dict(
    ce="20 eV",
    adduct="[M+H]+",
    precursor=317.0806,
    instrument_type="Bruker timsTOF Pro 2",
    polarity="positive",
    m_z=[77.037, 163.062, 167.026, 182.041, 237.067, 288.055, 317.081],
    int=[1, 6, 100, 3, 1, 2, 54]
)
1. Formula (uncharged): C15H13ClN4O2
2. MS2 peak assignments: 167.026 C9H8ClO+, 163.062 C7H7N4O+
3. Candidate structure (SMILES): Cc1noc2ncnc(NCc3cc(Cl)cc4c3OCC4)c12
